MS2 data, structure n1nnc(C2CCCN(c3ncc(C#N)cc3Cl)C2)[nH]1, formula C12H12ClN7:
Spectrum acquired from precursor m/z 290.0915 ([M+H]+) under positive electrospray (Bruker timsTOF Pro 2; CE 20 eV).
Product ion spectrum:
**Tall** 166.0173 [C7H5ClN3+] / 180.0327 [C8H7ClN3+] / 245.0593 / 290.0918 [C12H13ClN7+]
**Medium** 81.0703 / 192.0322 [C9H7ClN3+] / 198.1033 / 217.0280 / 220.0644 [C11H11ClN3+] / 233.0716 / 234.0806 / 262.0852
Collision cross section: 163.2
